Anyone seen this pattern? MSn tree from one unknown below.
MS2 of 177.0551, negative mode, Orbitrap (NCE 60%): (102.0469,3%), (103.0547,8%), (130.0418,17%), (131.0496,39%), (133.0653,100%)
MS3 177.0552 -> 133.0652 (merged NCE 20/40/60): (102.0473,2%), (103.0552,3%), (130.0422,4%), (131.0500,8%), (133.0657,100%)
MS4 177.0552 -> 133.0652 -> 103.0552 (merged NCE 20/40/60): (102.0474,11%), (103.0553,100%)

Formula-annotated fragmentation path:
C10H9O3- -(CO2)-> C9H9O- -(CH2O)-> C8H7-
1. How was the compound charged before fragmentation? [M-H]-
2. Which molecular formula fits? C10H10O3
3. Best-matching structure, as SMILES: O=C(O)C1CCc2cccc(O)c21
